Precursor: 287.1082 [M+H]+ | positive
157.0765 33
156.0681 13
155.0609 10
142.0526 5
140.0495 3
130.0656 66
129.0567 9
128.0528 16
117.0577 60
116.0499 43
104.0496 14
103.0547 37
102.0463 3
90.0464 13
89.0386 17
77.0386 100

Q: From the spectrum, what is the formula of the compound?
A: C13H14N6S
Q: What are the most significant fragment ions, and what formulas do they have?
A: 157.0765 C10H9N2+, 156.0681 C10H8N2+, 77.0386 C6H5+
Q: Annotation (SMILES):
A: C(Sc1nnc(N)n1C)c1ccn(-c2ccccc2)n1
Q: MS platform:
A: Bruker timsTOF Pro 2
Q: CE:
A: 60 eV
Q: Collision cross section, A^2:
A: 165.1
